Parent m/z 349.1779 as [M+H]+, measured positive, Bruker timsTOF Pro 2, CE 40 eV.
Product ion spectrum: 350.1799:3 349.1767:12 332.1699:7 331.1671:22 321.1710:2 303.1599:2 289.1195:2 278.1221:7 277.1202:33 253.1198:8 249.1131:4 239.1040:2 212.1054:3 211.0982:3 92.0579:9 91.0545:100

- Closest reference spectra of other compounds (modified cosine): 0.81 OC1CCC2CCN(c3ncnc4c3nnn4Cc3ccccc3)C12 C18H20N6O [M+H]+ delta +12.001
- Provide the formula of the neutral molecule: C19H20N6O
- Suggested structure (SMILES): OC1C2CC3CN(c4ncnc5c4nnn5Cc4ccccc4)C1C3C2
